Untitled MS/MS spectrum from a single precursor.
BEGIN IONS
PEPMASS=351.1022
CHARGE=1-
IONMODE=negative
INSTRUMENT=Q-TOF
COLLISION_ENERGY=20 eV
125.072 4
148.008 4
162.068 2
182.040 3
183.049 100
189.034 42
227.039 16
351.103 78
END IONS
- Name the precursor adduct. [M-H]-
- What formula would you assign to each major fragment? 227.039 C10H11O4S-, 189.034 C6H9N2O3S-, 183.049 C9H11O2S-
- Which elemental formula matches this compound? C16H20N2O5S
- How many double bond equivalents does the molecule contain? 8
- Moieties: carboxylic acid, sulfonamide, benzene ring
- Structure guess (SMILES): Cc1noc(C)c1N(C)S(=O)(=O)c1cc(C(=O)O)ccc1C(C)C
